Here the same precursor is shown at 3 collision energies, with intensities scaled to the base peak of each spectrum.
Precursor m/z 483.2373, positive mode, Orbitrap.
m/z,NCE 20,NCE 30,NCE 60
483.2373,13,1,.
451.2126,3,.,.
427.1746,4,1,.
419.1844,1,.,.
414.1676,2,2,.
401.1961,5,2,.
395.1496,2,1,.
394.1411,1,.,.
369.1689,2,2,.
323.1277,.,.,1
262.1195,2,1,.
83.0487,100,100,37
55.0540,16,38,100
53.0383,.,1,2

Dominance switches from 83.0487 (C5H7O+) to 55.0540 (C4H7+) across the collision energy range.
{"adduct": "[M+H-H2O]+", "fragments": "83.0487 C5H7O+, 55.0540 C4H7+", "formula": "C28H36O8", "smiles": "CC=C(C)C(=O)Oc1c(OC)c(OC)cc2c1-c1c(cc(OC)c(OC)c1OC)CC(C)(O)C(C)C2"}
